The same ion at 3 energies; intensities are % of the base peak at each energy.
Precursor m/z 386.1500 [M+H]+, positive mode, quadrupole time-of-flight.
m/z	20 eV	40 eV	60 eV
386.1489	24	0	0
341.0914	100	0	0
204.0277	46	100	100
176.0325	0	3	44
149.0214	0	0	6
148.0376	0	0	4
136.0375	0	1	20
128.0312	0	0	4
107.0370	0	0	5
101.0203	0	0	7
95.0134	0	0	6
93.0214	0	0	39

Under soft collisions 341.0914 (C16H13F4N2O2+) leads; under hard collisions 204.0277 (C8H5F3NO2+) leads.
1. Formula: C18H19F4N3O2
2. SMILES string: CN(C)C(CNC(=O)c1ccc(OCC(F)(F)F)nc1)c1cccc(F)c1
